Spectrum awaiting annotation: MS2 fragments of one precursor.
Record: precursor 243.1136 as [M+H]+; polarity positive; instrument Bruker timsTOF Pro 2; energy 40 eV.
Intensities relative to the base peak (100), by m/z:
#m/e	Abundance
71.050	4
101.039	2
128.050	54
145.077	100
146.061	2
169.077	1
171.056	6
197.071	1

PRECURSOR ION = C14H15N2O2+
FORMULA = C14H14N2O2
RDBE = 9
NAME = N-(quinolin-2-yl)oxolane-2-carboxamide
SMILES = O=C(Nc1ccc2ccccc2n1)C1CCCO1
